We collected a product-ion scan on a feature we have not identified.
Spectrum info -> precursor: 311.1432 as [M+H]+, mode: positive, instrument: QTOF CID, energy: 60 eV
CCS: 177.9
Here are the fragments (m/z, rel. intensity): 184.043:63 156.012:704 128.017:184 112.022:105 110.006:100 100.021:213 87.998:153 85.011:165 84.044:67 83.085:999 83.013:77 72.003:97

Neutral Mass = 310.1351
Precursor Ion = C15H23N2O3S+
Fragments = 156.012 C6H6NO2S+; 128.017 C5H6NOS+; 112.022 C5H6NS+; 100.021 C4H6NS+; 83.085 C6H11+
Formula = C15H22N2O3S
Rdbe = 6
Groups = ester, amide, thiazole
Name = ethyl 2-[(cyclohexylformamido)methyl]-4-methyl-1,3-thiazole-5-carboxylate
Smiles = CCOC(=O)c1sc(CNC(=O)C2CCCCC2)nc1C
